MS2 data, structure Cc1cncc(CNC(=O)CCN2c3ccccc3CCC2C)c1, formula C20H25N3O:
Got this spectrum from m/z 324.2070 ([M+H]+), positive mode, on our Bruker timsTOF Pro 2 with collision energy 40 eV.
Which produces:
strong (>30%): 160.112
medium (5-30%): 118.066 130.065 132.081 145.089
weak (<5%): 131.073
